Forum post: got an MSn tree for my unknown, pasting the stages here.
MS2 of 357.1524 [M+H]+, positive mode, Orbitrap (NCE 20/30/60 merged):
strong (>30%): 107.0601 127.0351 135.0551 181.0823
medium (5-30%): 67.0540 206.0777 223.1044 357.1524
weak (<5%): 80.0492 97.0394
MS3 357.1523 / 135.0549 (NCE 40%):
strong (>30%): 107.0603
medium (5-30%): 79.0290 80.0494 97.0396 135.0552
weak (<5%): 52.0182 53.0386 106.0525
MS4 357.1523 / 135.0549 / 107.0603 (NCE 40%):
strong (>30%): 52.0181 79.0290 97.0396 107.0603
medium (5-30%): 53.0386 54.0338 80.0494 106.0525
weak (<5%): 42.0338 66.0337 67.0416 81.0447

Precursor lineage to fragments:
C19H19F2N4O+, minus C12H12F2N2 gives C7H7N2O+, minus CO gives C6H7N2+
Formula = C19H18F2N4O
Smiles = Fc1ccc(C2(c3noc(CCc4cnccn4)n3)CCCC2)c(F)c1
